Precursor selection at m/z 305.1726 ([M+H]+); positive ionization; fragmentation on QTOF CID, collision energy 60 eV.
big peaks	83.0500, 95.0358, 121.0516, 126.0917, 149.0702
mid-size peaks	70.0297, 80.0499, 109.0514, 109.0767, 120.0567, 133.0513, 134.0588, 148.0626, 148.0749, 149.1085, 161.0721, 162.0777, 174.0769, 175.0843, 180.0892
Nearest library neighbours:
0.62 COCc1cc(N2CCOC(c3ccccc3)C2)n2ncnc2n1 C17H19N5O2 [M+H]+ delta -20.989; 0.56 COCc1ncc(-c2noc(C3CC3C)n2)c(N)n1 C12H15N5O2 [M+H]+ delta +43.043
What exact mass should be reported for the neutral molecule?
304.1648
What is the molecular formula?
C14H20N6O2
Please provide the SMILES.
COCc1cc(N2CCNC(=O)C2C(C)C)n2ncnc2n1
Name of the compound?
4-[5-(methoxymethyl)-[1,2,4]triazolo[1,5-a]pyrimidin-7-yl]-3-(propan-2-yl)piperazin-2-one
